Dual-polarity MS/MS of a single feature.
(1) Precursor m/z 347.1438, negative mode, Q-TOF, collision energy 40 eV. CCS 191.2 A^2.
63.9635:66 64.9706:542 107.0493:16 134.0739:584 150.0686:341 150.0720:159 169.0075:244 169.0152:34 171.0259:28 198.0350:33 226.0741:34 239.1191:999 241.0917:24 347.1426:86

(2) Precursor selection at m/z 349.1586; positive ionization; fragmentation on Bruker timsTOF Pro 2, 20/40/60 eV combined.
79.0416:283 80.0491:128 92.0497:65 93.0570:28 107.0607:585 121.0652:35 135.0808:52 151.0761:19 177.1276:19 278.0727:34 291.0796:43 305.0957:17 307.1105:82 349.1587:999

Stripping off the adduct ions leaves 348.1511 from 347.1438 as [M-H]-, 348.1513 from 349.1586 as [M+H]+.
Q: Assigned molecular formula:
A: C18H24N2O3S
Q: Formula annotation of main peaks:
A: from the [M+H]+ precursor, 307.1105 C15H19N2O3S+; 107.0607 C6H7N2+; 92.0497 C6H6N+; 80.0491 C5H6N+; 79.0416 C5H5N+
Q: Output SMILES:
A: CCCOc1ccc(S(=O)(=O)NCc2cccnc2)cc1C(C)C
